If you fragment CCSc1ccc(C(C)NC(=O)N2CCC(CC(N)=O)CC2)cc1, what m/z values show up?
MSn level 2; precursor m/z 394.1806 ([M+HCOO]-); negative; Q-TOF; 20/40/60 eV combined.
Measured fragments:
# LARGE [30-100%]
348.1747 [C18H26N3O2S-], 141.1026 [C7H13N2O-]
# MEDIUM [5-30%]
134.0073
# SMALL [0-5%]
394.1785
